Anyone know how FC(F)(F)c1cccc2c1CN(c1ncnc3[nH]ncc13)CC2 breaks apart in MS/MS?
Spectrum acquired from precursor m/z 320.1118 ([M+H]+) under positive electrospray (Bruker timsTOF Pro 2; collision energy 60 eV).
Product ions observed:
peak 93.0452 I=154 | peak 94.0413 I=79 | peak 115.0546 I=98 | peak 116.0622 I=75 | peak 119.0358 I=178 | peak 120.0498 I=80 | peak 121.0511 I=171 | peak 145.0452 I=140 | peak 148.0621 I=1000 | peak 164.0435 I=127 | peak 165.0512 I=145
CCS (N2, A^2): 168.3
